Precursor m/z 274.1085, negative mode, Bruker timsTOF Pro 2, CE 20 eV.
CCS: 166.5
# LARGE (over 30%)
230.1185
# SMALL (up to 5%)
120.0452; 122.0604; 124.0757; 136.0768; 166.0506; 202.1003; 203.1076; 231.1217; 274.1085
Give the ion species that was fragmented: [M-H]-
What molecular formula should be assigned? C15H17NO4
Elemental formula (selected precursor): C15H16NO4-
Fragmentation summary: 230.1185 C14H16NO2-; 122.0604 C7H8NO-; 120.0452 C7H6NO-
Structure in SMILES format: OC(=O)C1c2ccoc2CCN1C(=O)C1CC2CC2C1
